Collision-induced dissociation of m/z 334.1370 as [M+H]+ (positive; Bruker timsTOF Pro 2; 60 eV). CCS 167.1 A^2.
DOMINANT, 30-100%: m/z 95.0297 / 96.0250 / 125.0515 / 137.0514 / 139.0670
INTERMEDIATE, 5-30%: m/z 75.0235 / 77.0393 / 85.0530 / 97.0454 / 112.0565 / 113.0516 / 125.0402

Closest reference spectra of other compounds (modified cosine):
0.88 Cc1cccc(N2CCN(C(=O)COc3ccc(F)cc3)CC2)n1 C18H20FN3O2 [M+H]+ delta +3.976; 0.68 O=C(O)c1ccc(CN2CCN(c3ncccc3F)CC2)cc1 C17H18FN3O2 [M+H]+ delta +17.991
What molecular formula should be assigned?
C17H17F2N3O2
Give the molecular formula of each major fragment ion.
139.0670 C7H8FN2+; 137.0514 C7H6FN2+; 95.0297 C6H4F+
Annotation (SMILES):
O=C(COc1ccc(F)cc1)N1CCN(c2ncccc2F)CC1
